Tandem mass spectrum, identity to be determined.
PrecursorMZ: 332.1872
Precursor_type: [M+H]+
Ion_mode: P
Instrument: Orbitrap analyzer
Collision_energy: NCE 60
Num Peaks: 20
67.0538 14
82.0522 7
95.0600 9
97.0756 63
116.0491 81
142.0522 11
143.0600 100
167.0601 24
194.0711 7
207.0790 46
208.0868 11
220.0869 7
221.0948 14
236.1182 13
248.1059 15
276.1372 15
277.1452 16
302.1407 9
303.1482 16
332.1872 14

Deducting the [M+H]+ adduct from the precursor gives 332.1872 - 1.0073 = 331.1799 Da.
Neutral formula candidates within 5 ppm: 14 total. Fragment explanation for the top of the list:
C20H21N5 +0.7 ppm, 100%
C17H22FN5O -2.8 ppm, 73%
C19H26ClN3 -4.8 ppm, 68%
Preferred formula C20H21N5 -- +0.7 ppm, RDBE 13, strongest fragment support.
Sub-formulas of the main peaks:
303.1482 C18H17N5+, loss of C2H5
236.1182 C15H14N3+, loss of C5H8N2
221.0948 C14H11N3+, loss of C6H11N2
208.0868 C13H10N3+, loss of C7H12N2
207.0790 C13H9N3+, loss of C7H13N2
143.0600 C9H7N2+, loss of C11H15N3
142.0522 C9H6N2+, loss of C11H16N3
97.0756 C5H9N2+, loss of C15H13N3
95.0600 C5H7N2+, loss of C15H15N3
Everything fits CCCc1cc(-n2ccnc2CC)n2ncc(-c3ccccc3)c2n1, a C20H21N5 molecule.
